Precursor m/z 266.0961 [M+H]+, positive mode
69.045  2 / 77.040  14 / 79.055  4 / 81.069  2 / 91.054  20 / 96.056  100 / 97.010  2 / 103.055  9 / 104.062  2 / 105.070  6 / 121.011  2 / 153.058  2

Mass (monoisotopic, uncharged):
265.0885
What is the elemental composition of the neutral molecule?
C12H15N3O2S
Interpreted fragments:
105.070 C8H9+, 103.055 C8H7+, 96.056 C4H6N3+, 91.054 C7H7+, 77.040 C6H5+
Structural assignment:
Cc1ccc(S(=O)(=O)Cc2cnn(C)n2)cc1C
What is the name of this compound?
4-[(3,4-dimethylbenzenesulfonyl)methyl]-2-methyl-2H-1,2,3-triazole
MS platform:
Bruker timsTOF Pro 2
Energy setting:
60 eV
CCS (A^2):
161.4
